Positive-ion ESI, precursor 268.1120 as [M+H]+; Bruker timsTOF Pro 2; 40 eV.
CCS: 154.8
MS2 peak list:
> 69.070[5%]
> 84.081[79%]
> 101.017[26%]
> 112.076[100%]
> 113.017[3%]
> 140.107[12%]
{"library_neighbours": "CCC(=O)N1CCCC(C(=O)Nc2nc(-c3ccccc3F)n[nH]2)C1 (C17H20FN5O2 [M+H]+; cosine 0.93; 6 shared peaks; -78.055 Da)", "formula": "C12H17N3O2S", "diagnostic_ions": "84.081 = tetrahydropyridinium (piperidine type)", "groups": "amide, piperidine, thiazole", "smiles": "c1(NC(=O)C2CCCN(C(=O)CC)C2)nccs1"}
